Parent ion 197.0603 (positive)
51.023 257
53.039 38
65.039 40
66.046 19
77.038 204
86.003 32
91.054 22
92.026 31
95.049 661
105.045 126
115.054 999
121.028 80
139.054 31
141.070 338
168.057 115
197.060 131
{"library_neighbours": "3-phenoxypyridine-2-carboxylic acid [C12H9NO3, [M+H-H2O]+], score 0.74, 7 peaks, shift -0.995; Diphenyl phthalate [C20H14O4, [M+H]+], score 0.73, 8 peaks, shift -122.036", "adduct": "[M+H]+", "candidate_formulas": "C5H10ClFN4O (+1.6 ppm), C8H11F3S (-1.7 ppm), C13H8O2 (+3.0 ppm); 6 CHNOPSFCl formulas within 5 ppm", "formula": "C13H8O2", "smiles": "O=c1c2ccccc2oc2ccccc12", "name": "Xanthone", "instrument": "Orbitrap ID-X", "collision_energy": "75% (normalized)"}
